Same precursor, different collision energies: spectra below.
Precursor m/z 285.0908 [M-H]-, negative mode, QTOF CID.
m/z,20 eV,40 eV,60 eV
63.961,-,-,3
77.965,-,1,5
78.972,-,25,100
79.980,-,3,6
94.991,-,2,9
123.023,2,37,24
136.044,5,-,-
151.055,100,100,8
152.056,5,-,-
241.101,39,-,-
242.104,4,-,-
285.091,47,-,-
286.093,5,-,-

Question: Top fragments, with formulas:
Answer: 241.101 C11H17N2O2S-; 123.023 C2H7N2O2S-; 78.972 HNO2S-
Question: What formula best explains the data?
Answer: C12H18N2O4S
Question: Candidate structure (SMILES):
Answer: CCN(CC)S(=O)(=O)NCc1ccc(C(=O)O)cc1
Question: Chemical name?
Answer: 4-{[(diethylsulfamoyl)amino]methyl}benzoic acid
